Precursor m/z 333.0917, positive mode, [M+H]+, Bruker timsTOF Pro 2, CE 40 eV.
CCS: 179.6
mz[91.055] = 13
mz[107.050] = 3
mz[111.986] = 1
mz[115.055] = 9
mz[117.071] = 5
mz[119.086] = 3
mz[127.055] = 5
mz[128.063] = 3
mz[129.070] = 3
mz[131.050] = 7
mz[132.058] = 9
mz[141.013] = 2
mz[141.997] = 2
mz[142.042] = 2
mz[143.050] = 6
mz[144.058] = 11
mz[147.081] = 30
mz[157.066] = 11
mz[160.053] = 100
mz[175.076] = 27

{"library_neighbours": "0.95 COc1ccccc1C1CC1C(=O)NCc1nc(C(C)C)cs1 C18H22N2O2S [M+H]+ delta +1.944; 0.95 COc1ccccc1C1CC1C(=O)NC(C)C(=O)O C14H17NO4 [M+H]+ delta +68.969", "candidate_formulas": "C17H12N6S (0.0 ppm), C12H23F2O2PS2 (-0.3 ppm), C16H16N2O4S (+4.1 ppm), C13H18ClFN4OS (-8.9 ppm); 88 CHNOPSFCl formulas within 10 ppm", "formula": "C16H16N2O4S", "diagnostic_ions": "91.055 = benzyl/tropylium", "smiles": "COc1ccccc1C1CC1C(=O)NCc1nc(C(=O)O)cs1"}
